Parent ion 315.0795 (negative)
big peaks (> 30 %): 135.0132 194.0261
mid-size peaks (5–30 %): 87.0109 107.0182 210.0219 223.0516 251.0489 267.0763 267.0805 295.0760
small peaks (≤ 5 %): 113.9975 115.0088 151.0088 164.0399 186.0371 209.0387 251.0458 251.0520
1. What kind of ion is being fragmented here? [M-H]-
2. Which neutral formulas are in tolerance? C10H19Cl2FN4O2 (-0.4 ppm), C13H14F2N2O5 (-1.0 ppm), C11H23Cl2N2O2P (-2.0 ppm), C10H22FN2O2PS2 (+7.4 ppm), C14H21O4PS (-9.6 ppm); 68 CHNOPSFCl formulas within 10 ppm
3. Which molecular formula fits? C13H14F2N2O5
4. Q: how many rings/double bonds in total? 7
5. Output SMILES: C(C)(O)CNC(=O)C(=O)Nc1cc(C(=O)OC)c(F)cc1F
6. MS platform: Bruker timsTOF Pro 2
7. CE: stepped 20/40/60 eV
8. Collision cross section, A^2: 174.3
